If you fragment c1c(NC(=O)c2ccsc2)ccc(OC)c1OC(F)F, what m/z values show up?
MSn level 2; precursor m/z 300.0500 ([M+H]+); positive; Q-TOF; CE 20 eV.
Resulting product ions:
over 30%: 110.990 [C5H3OS+]. 5 to 30%: 120.045 [C7H6NO+], 204.049, 232.044, 265.021 [C12H8FNO3S+], 280.044 [C13H11FNO3S+], 300.051 [C13H12F2NO3S+]. up to 5%: 85.011 [C4H5S+], 112.986, 188.052 [C8H8F2NO2+], 217.019 [C11H7NO2S+], 260.038 [C13H10NO3S+], 282.042 [C13H10F2NO2S+].
CCS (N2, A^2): 165.1
